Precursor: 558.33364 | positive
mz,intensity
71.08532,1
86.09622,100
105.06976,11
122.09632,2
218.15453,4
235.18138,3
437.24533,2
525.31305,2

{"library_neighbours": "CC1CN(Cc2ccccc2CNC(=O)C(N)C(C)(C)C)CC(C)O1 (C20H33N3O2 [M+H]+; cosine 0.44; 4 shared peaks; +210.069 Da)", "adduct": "[M+H]+", "neutral_mass": "557.3254", "formula": "C34H43N3O4", "smiles": "Cc1cc(CCCC(CC(=O)NO)C(=O)NC(C(=O)NC(C)c2ccccc2)C(C)(C)C)ccc1-c1ccccc1", "instrument": "Orbitrap ID-X", "collision_energy": "20% (normalized)"}
